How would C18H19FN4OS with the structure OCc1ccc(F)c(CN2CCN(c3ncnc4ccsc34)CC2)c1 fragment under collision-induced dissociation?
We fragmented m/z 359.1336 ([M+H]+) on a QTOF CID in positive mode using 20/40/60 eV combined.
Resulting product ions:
strong (>30%): 359.1344 178.0436
medium (5-30%): 139.0558 137.0167 151.0321 165.0355 123.0606 164.0277
CCS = 187.0
